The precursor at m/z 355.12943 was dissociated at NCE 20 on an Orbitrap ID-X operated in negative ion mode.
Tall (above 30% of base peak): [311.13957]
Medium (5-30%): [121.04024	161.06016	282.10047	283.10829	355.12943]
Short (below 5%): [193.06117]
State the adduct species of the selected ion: [M-H]-
Exact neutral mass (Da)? 356.1372
Possible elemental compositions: C14H21ClN6O3 (+1.0 ppm), C19H20N2O5 (-1.4 ppm), C13H29N2O3PS2 (+2.8 ppm), C18H23F2O3P (+4.0 ppm); 37 CHNOPSFCl formulas within 5 ppm
Suggest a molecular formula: C19H20N2O5
Peak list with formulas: 311.13957 C18H19N2O3-, 283.10829 C16H15N2O3-, 282.10047 C16H14N2O3-
Which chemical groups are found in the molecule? carboxylic acid, amide, benzene ring, pyridine
Best-matching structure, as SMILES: CCOc1cc2c(cc1CNC(=O)c1cccc(C(=O)O)n1)OC(C)C2
